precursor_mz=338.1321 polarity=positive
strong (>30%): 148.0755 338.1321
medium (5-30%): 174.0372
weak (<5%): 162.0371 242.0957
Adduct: [M+H]+
Candidate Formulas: C19H19N3OS (-0.2 ppm), C10H19F4N3O5 (-3.7 ppm), C14H14F3N7 (-4.3 ppm), C10H19N5O8 (+4.3 ppm), C20H20NO2P (+4.9 ppm); 28 CHNOPSFCl formulas within 5 ppm
Formula: C19H19N3OS
Precursor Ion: C19H20N3OS+
Fragments: 174.0372 C10H8NS+, 162.0371 C9H8NS+, 148.0755 C9H10NO+
Groups: amide, aniline nitrogen, benzene ring, pyridine, thiophene
Smiles: CN(C)c1cccc(C(=O)NCc2cccnc2-c2cccs2)c1
Instrument: Orbitrap ID-X
Collision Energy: 20% (normalized)
